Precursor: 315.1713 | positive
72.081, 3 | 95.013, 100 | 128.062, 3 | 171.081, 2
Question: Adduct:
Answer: [M+H]+
Question: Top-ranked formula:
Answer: C18H22N2O3
Question: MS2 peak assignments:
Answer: 95.013 C5H3O2+
Question: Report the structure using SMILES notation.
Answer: COc1cccc(C(CNC(=O)c2ccco2)N2CCCC2)c1
Question: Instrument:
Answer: Bruker timsTOF Pro 2
Question: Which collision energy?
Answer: 60 eV
Question: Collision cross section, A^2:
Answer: 174.1
